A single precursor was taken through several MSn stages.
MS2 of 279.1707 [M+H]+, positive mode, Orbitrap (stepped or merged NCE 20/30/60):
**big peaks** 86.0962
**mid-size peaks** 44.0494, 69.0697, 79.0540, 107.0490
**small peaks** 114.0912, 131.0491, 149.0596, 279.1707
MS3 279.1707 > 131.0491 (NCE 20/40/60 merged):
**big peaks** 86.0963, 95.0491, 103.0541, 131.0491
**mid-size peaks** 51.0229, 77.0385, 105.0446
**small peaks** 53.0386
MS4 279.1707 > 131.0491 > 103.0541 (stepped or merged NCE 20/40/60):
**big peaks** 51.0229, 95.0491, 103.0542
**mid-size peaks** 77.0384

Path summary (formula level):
C15H23N2O3+ -(C6H16N2O2)-> C9H7O+ -(CO)-> C8H7+
What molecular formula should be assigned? C15H22N2O3. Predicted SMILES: CCC(N)(CC)C(=O)NC(CC(=O)O)c1ccccc1.
